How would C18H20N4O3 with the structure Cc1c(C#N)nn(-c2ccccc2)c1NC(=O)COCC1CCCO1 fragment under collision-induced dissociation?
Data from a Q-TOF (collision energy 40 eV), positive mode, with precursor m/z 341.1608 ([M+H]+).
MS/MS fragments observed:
67.0547 32 C5H7+
71.0494 5 C4H7O+
73.0649 4 C4H9O+
77.0393 5 C6H5+
85.0651 100 C5H9O+
92.0499 5
106.0657 16
130.0660 9
142.0646 4 C10H8N+
146.0838 12
157.0764 23 C10H9N2+
159.0916 4 C10H11N2+
170.0726 4 C10H8N3+
183.0788 8
184.0874 58 C11H10N3+
195.0688 6 C11H7N4+
199.0980 87 C11H11N4+
211.0978 90 C12H11N4+
221.0831 7 C13H9N4+
257.1037 19 C13H13N4O2+
CCS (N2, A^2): 258.4
